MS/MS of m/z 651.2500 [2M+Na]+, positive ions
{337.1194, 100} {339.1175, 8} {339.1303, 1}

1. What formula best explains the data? C14H22N2O4S
2. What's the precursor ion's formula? C28H44N4NaO8S2+
3. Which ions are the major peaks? 337.1194 C14H22N2NaO4S+
4. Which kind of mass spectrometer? Bruker timsTOF Pro 2
5. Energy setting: 40 eV
6. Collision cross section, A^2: 244.3
